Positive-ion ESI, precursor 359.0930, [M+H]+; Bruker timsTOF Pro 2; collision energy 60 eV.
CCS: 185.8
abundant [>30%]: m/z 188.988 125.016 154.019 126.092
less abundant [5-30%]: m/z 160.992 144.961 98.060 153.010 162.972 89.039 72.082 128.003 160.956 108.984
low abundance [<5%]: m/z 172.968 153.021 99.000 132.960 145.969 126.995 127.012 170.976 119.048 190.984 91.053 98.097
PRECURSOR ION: C16H21Cl2N2O3+
FRAGMENTS: 188.988 C8H7Cl2O+; 162.972 C6H5Cl2O+; 160.992 C7H7Cl2+; 153.010 C8H6ClO+; 144.961 C6H3Cl2+; 126.092 C7H12NO+; 125.016 C7H6Cl+; 98.060 C5H8NO+
DIAGNOSTIC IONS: 125.016 = chlorobenzyl
FORMULA: C16H20Cl2N2O3
RDBE: 7
SMILES: CC(Oc1ccc(Cl)cc1Cl)C(=O)NCCC(=O)N1CCCC1
